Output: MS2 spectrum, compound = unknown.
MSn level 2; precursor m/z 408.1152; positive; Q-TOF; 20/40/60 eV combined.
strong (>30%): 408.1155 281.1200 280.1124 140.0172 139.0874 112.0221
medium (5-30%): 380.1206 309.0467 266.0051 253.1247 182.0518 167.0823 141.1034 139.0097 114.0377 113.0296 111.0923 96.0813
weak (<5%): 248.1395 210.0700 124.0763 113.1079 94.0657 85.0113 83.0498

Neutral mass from [M+H]+: 408.1152 - 1.0073 = 407.1079 Da.
10 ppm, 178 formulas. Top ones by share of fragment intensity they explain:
C12H22ClN9OS2 +0.5 ppm, 100%
C11H22N9O2PS2 +0.9 ppm, 100%
C19H22ClN3O3S +2.2 ppm, 100%
The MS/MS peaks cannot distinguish C19H22ClN3O3S from C12H22ClN9OS2. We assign C19H22ClN3O3S (+2.2 ppm error, RDBE 10).
Reading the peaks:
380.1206 C18H23ClN3O2S+, loss of carbon monoxide (CO)
309.0467 C14H14ClN2O2S+, loss of C5H9NO
167.0823 C8H11N2O2+, loss of C11H12ClNOS
140.0172 C6H6NOS+, loss of C13H17ClN2O2
139.0874 C7H11N2O+, loss of C12H12ClNO2S
114.0377 C5H8NS+, loss of C14H15ClN2O3
113.0296 C5H7NS+, loss of C14H16ClN2O3
112.0221 C5H6NS+, loss of C14H17ClN2O3
111.0923 C6H11N2+, loss of C13H12ClNO3S
Candidate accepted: Cc1nc(COc2ccc(Cl)cc2)sc1C(=O)N1CCNC(=O)C1C(C)C, C19H22ClN3O3S.
Remember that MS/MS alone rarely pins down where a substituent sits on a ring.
